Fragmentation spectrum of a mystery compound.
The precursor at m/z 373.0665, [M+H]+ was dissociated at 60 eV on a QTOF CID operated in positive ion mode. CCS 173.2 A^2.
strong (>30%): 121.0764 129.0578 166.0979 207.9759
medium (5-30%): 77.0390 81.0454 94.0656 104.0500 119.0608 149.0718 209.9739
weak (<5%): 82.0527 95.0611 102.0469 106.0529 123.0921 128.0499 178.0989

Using [M+H]+, the arithmetic 373.0665 - 1.0073 gives 372.0592 Da for M.
The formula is C17H17BrN4O (+1.7 ppm, RDBE 11).
Interpreting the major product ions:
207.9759 C9H7BrN+, loss of C8H11N3O
166.0979 C8H12N3O+, loss of C9H6BrN
149.0718 C8H9N2O+, loss of C9H9BrN2
129.0578 C9H7N+, loss of C8H11BrN3O
121.0764 C7H9N2+, loss of C10H9BrN2O
104.0500 C7H6N+, loss of C10H12BrN3O
94.0656 C6H8N+, loss of C11H10BrN3O
81.0454 C4H5N2+, loss of C13H13BrN2O
77.0390 C6H5+, loss of C11H13BrN4O; phenyl
Each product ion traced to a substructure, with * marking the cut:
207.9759 *Cc1cc2cc(Br)ccc2[nH]1
166.0979 *NC(=O)C1CCn2cncc2C1
149.0718 *C(=O)C1CCn2cncc2C1
129.0578 *Cc1cc2cc(*)ccc2[nH]1
Verdict: O=C(NCc1cc2cc(Br)ccc2[nH]1)C1CCn2cncc2C1 (formula C17H17BrN4O).
